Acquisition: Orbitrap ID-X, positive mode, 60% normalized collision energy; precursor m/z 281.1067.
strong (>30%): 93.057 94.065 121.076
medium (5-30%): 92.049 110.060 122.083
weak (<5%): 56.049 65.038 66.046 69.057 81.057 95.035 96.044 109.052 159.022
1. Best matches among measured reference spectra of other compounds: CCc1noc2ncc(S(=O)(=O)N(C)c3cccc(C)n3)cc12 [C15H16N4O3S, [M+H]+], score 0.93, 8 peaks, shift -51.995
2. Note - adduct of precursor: [M+H]+
3. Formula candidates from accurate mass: C12H16N4O2S (+0.1 ppm), C11H18ClFN2O3 (+1.5 ppm), C10H18FN2O4P (+2.1 ppm), C9H17FN4O3S (-4.0 ppm); 15 CHNOPSFCl formulas within 5 ppm
4. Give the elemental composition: C12H16N4O2S
5. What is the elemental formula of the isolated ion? C12H17N4O2S+
6. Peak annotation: 122.083 C7H10N2+; 121.076 C7H9N2+; 94.065 C6H8N+; 93.057 C6H7N+; 92.049 C6H6N+
7. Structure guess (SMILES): CCn1cc(S(=O)(=O)N(C)c2cccc(C)n2)cn1
